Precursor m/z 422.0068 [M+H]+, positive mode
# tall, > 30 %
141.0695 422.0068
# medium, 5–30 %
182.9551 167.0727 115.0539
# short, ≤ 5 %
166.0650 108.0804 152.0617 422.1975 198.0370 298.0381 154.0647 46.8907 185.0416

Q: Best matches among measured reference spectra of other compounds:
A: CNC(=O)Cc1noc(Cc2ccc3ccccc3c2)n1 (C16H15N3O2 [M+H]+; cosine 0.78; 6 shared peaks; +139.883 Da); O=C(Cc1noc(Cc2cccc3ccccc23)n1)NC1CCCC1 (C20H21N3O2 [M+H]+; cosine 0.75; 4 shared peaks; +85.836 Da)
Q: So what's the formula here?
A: C19H12BrN5S
Q: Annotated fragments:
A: 141.0695 C11H9+
Q: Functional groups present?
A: benzene ring; pyridine; aryl bromide
Q: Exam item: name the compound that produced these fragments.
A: 3-(5-bromo-3-pyridinyl)-6-(1-naphthylmethyl)[1,2,4]triazolo[3,4-b][1,3,4]thiadiazole
Q: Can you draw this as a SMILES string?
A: Brc1cncc(-c2nnc3sc(Cc4cccc5ccccc45)nn23)c1
Q: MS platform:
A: Orbitrap ID-X
Q: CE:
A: merged NCE 20/45/60
